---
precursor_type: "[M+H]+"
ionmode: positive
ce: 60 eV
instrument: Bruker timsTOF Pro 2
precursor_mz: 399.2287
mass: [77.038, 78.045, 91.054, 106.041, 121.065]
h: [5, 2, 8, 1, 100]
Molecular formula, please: C23H30N2O4. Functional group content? alcohol, methoxy, urea, benzene ring, pyrrolidine. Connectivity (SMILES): c1cccc(C(NC(=O)N2CC(C)C(C)(CO)C2)c2ccc(OC)cc2)c1OC. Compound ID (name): 3-(hydroxymethyl)-N-[(2-methoxyphenyl)(4-methoxyphenyl)methyl]-3,4-dimethylpyrrolidine-1-carboxamide.
